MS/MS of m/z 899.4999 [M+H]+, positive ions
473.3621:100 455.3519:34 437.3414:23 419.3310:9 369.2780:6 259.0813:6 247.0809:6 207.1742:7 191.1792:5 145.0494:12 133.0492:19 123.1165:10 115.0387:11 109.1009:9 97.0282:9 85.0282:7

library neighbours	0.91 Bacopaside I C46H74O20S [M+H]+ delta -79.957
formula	C46H74O17
class	Prenol lipids
np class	Terpenoids / Triterpenoids / Dammarane and Protostane triterpenoids
smiles	CC(C)=CC1COC23CC4(CO2)C(CCC2C5(C)CCC(OC6OCC(O)C(OC7OC(CO)C(O)C(O)C7O)C6OC6OC(CO)C(O)C6O)C(C)(C)C5CCC24C)C3C1(C)O
name	Bacopasaponin C
main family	Plantaginaceae
instrument	Orbitrap ID-X
collision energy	NCE 20%
